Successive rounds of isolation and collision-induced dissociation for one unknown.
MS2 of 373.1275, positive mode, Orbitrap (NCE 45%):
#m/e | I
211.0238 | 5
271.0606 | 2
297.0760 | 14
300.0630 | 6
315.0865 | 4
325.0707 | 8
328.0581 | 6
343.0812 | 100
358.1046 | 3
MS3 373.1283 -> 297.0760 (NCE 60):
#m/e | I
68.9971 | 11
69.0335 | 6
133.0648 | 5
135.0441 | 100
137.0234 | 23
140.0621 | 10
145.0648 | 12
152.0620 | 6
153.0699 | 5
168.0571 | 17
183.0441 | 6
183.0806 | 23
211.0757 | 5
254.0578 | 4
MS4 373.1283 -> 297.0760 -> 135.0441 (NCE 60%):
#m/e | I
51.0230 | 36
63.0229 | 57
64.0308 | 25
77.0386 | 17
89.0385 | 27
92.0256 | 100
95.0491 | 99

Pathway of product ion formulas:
C20H21O7+ -(C3H8O2)-> C17H13O5+
Precursor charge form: [M+H]+. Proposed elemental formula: C20H20O7. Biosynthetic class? Shikimates and Phenylpropanoids; Flavonoids. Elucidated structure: COc1ccc(-c2cc(=O)c3c(OC)c(OC)c(OC)c(OC)c3o2)cc1. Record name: Tangeretin. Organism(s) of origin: Citrus reticulata, Citrus deliciosa and 31 more.
